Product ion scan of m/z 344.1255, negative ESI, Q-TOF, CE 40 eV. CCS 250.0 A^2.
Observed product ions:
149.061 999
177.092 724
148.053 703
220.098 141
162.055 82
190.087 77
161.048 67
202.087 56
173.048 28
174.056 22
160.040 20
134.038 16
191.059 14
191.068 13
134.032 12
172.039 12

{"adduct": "[M-H]-", "neutral_mass": "345.1325", "precursor_ion": "C17H18N3O5-", "fragments": "177.092 C11H13O2-; 149.061 C9H9O2-; 148.053 C7H6N3O-", "formula": "C17H19N3O5", "rdbe": "10", "groups": "carboxylic acid; amide; benzene ring; pyrazole", "smiles": "CCOc1cccc2c1OCC(C(=O)Nc1ccn(CC(=O)O)n1)C2"}
